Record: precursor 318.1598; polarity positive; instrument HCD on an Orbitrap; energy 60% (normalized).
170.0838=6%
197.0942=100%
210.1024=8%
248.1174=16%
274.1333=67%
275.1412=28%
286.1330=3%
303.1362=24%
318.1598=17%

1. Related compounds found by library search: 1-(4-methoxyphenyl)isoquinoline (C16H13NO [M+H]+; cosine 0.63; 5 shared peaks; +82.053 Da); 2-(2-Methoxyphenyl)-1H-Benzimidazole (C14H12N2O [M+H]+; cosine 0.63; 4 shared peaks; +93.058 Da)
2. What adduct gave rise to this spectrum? [M+H]+
3. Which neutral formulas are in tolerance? C20H19N3O (-0.9 ppm), C12H23N5O3S (+1.1 ppm), C17H20FN3O2 (-4.5 ppm); 15 CHNOPSFCl formulas within 5 ppm
4. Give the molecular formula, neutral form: C20H19N3O
5. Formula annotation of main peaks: 303.1362 C19H17N3O+, 274.1333 C18H16N3+, 210.1024 C13H12N3+, 197.0942 C12H11N3+, 170.0838 C11H10N2+
6. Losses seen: CH3 (a methyl radical) to 303.1362
7. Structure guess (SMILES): COc1ccc(N2C(C)=Nc3ccc(C)c4nc(C)cc2c34)cc1
